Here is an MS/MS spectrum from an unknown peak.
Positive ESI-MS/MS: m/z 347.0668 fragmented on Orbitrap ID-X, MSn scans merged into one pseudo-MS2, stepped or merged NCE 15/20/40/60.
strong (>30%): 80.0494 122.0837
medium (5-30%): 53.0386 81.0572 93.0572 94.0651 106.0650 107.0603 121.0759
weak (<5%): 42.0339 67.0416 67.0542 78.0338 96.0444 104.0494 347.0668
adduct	[M+H-H2O]+
formula	C14H15F3N2O4S
rdbe	7
groups	alcohol; sulfonamide; benzene ring; trifluoromethyl
smiles	Cn1cccc1C(O)CNS(=O)(=O)c1ccc(OC(F)(F)F)cc1
